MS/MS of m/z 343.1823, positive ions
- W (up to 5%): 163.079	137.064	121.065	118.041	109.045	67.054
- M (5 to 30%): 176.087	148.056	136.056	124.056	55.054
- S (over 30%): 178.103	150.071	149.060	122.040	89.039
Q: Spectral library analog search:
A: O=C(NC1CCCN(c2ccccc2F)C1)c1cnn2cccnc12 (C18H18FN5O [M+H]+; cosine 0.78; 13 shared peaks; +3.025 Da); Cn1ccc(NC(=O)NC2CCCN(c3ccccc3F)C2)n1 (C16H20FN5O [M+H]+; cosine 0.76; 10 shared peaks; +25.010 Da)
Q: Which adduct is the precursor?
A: [M+H]+
Q: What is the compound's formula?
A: C20H23FN2O2
Q: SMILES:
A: COCc1ccc(C(=O)NC2CCCN(c3ccccc3F)C2)cc1
Q: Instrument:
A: Orbitrap ID-X
Q: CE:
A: 60% (normalized)
